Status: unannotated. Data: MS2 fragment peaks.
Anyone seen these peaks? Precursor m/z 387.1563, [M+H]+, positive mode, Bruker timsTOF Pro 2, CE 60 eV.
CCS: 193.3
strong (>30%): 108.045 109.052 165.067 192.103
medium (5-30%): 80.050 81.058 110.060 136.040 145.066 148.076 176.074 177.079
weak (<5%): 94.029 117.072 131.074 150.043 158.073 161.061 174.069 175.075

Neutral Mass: 386.1478
Precursor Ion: C20H23N2O6+
Fragments: 165.067 C8H9N2O2+; 109.052 C6H7NO+; 108.045 C6H6NO+
Formula: C20H22N2O6
Rdbe: 11
Groups: carboxylic acid, amide, methoxy, benzene ring, pyridine
Smiles: COc1cc2c(cc1OC)C(CC(=O)O)N(C(=O)c1cccc(=O)n1C)CC2
